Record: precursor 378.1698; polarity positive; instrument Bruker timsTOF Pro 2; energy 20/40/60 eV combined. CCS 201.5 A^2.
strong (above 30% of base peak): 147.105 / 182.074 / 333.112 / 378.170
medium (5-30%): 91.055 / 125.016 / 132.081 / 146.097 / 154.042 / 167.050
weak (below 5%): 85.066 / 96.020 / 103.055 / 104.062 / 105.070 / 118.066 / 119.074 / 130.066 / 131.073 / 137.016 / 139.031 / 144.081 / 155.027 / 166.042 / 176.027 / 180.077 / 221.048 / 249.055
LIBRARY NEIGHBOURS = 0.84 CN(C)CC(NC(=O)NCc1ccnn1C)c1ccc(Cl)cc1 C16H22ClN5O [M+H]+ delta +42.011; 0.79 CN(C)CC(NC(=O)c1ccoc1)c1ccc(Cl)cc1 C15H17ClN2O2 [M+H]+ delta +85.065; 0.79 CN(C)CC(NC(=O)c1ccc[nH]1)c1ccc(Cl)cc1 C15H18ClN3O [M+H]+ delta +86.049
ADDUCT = [M+H]+
FORMULA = C18H24ClN5O2
PRECURSOR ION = C18H25ClN5O2+
NEUTRAL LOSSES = C2H7N (dimethylamine or ethylamine) to 333.112
GROUPS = amide; tertiary amine; benzene ring; aryl chloride
SMILES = Clc1ccc(C(CN(C)C)NC(=O)c2cn(C3CCOCC3)nn2)cc1
